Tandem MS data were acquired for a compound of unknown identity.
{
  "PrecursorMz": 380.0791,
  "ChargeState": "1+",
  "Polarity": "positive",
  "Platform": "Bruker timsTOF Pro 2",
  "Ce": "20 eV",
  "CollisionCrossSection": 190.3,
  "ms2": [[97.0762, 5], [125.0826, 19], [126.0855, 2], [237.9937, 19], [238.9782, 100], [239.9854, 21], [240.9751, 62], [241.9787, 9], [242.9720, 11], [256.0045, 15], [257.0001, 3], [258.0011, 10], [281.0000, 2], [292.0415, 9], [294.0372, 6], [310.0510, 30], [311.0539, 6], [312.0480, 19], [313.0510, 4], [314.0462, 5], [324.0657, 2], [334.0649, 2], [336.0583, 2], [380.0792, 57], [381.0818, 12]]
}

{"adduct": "[M+H]+", "neutral_mass": "379.0715", "formula": "C15H15Cl2N7O", "rdbe": "11", "smiles": "CCCC(NC(=O)c1ccn(-c2ccc(Cl)cc2Cl)n1)c1nnn[nH]1", "name": "1-(2,4-dichlorophenyl)-N-[1-(1H-1,2,3,4-tetrazol-5-yl)butyl]-1H-pyrazole-3-carboxamide"}
